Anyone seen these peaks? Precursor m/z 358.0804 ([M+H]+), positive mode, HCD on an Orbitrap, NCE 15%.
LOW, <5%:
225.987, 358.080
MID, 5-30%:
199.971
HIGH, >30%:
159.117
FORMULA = C19H20BrNO
FRAGMENTS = 199.971 C7H7BrNO+, 159.117 C12H15+
GROUPS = amide; benzene ring; aryl bromide
SMILES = CC(NC(=O)c1ccc(Br)cc1)c1ccc2c(c1)CCCC2
